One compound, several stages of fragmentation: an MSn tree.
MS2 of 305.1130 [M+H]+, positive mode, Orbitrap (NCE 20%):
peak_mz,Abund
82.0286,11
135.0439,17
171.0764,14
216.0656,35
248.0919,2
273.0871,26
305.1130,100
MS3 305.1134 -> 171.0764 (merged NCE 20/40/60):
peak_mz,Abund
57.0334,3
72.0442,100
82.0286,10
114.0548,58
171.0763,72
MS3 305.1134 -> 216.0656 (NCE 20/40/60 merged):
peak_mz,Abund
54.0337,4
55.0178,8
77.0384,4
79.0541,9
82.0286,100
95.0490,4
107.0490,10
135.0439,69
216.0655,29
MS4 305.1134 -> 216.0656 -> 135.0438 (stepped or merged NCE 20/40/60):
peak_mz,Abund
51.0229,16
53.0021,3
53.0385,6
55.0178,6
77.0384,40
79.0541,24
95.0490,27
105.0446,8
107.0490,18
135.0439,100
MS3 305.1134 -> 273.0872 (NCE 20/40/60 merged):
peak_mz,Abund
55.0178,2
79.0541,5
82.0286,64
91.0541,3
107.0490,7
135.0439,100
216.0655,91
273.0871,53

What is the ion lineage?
C15H17N2O5+ -(C3H7NO2)-> C12H10NO3+ -(C4H3NO)-> C8H7O2+
C15H17N2O5+ -(CH4O)-> C14H13N2O4+
1. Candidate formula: C15H16N2O5
2. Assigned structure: COC(=O)c1cc(C)ccc1Oc1cc(=O)n(C)c(=O)n1C
